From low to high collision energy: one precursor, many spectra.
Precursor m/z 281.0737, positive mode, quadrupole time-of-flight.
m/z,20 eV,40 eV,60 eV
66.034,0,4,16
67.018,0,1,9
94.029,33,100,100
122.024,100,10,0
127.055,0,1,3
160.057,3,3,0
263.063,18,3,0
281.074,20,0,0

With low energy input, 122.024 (C6H4NO2+) is the prominent product ion; with high energy input, 94.029 (C5H4NO+) is.
- Precursor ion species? [M+H]+
- Anyone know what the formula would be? C13H10F2N2O3
- Can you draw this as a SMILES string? COc1cc(F)c(NC(=O)c2ncccc2O)cc1F
- Identify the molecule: N-(2,5-difluoro-4-methoxyphenyl)-3-hydroxypyridine-2-carboxamide
